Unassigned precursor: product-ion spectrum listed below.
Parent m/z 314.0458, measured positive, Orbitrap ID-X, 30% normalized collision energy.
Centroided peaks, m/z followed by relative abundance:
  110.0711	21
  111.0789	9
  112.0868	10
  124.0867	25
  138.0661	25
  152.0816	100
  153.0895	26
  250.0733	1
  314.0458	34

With [M+H]+ as the ion type, we get M = 314.0458 - 1.0073 = 313.0385.
The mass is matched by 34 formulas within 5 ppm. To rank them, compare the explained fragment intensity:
C13H13Cl2N3O2 +0.1 ppm, 100%
C12H13ClN3O3P +0.7 ppm, 100%
C8H10ClF2N5O4 -1.3 ppm, 100%
C8H12FN3O7S +1.7 ppm, 100%
Equal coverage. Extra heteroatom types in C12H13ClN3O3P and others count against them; C13H13Cl2N3O2 stands (+0.1 ppm, RDBE 8).
Given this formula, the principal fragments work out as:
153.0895 C7H11N3O+, loss of C6H3Cl2O
152.0816 C7H10N3O+, loss of C6H4Cl2O
138.0661 C6H8N3O+, loss of C7H6Cl2O
124.0867 C6H10N3+, loss of C7H4Cl2O2
112.0868 C5H10N3+, loss of C8H4Cl2O2
111.0789 C5H9N3+, loss of C8H5Cl2O2
110.0711 C5H8N3+, loss of C8H6Cl2O2
Which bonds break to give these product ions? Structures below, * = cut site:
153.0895 *CC(=O)Nc1cc(C)nn1C
152.0816 *CC(=O)Nc1cc(C)nn1C
138.0661 *C(=O)Nc1cc(C)nn1C
112.0868 *Nc1cc(C)nn1C
All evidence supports C13H13Cl2N3O2 with the connectivity Cc1cc(NC(=O)COc2ccc(Cl)cc2Cl)n(C)n1.
